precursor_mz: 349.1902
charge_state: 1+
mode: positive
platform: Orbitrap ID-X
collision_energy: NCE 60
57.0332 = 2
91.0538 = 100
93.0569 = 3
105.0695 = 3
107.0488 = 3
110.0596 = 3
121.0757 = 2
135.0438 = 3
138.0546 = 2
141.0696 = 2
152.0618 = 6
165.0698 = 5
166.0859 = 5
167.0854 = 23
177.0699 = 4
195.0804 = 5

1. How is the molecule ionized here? [M+H]+
2. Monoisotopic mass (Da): 348.1838
3. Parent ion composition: C22H25N2O2+
4. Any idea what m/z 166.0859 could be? C9H12NO2+
5. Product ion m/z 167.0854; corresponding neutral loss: C9H14N2O2
6. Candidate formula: C22H24N2O2
7. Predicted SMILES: CCOc1cccc(CNCc2ccccn2)c1OCc1ccccc1
